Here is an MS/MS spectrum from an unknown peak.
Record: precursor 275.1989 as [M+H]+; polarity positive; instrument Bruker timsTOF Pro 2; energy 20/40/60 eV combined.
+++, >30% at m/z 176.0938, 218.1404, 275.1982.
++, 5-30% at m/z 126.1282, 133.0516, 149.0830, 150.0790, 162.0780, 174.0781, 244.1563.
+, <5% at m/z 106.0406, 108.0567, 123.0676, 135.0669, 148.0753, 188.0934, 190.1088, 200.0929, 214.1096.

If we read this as [M+H]+, the neutral should be 275.1989 - 1.0073 = 274.1916 Da.
Neutral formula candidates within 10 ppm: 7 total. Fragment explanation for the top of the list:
C11H23FN6O -0.4 ppm, 15%
C13H27ClN4 -2.9 ppm, 5%
C14H22N6 +3.8 ppm, 98%
C13H26N2O4 +8.6 ppm, 37%
Formula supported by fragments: C14H22N6, +3.8 ppm, RDBE 7.
Explaining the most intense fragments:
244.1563 C13H18N5+, loss of methylamine (CH5N)
218.1404 C11H16N5+, loss of C3H7N
176.0938 C8H10N5+, loss of C6H13N
162.0780 C7H8N5+, loss of C7H15N
150.0790 C6H8N5+, loss of C8H15N
133.0516 C6H5N4+, loss of C8H18N2
126.1282 C8H16N+, loss of C6H7N5
Structure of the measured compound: 4-methyl-1-{1-methyl-1H-pyrazolo[3,4-d]pyrimidin-4-yl}-2-(propan-2-yl)piperazine, C14H22N6, CC(C)C1CN(C)CCN1c1ncnc2c1cnn2C.
